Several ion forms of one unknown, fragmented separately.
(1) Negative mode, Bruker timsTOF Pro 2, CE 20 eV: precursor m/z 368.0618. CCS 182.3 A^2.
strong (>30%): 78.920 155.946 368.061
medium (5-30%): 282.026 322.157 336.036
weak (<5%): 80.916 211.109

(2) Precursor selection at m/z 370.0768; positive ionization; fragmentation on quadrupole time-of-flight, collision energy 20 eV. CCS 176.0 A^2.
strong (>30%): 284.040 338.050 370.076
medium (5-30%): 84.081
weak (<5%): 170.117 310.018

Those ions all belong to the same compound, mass 369.0691 from 368.0618 as [M-H]-, 369.0695 from 370.0768 as [M+H]+.
{"formula": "C15H20BrN3O3", "fragments": "from the [M-H]- precursor, 336.036 C14H15BrN3O2-, 282.026 C11H13BrN3O-, 155.946 C5H3BrN-, 78.920 Br-", "smiles": "COCCC(=O)N1CCC(NC(=O)c2ccncc2Br)CC1"}
